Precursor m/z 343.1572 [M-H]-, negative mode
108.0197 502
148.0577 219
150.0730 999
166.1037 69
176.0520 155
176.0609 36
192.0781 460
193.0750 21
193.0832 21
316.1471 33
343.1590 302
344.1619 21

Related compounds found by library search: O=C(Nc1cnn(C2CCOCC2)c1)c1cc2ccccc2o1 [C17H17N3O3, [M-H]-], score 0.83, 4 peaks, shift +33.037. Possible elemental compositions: C18H21FN4O2 (-1.1 ppm), C15H27F3O3S (+3.4 ppm), C15H22F2N4O3 (-4.4 ppm), C13H27F2N2O4P (-9.2 ppm); 52 CHNOPSFCl formulas within 10 ppm. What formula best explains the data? C18H21FN4O2. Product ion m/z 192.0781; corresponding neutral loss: C9H10FN. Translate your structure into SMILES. O=C(Nc1cnn(CC2CCCO2)c1)NC1CC1c1cccc(F)c1. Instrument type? Bruker timsTOF Pro 2. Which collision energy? 20 eV. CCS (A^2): 197.4.
